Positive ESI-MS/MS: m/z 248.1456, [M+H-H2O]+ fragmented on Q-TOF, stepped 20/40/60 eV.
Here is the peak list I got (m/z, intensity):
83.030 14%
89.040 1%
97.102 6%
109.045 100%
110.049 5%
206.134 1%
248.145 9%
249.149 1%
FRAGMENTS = 109.045 C7H6F+; 97.102 C7H13+
DIAGNOSTIC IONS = 109.045 = fluorobenzyl
FORMULA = C15H20FNO2
GROUPS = amide, alcohol, benzene ring, aryl fluoride
SMILES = O=C(CC1(O)CCCCC1)NCc1ccc(F)cc1
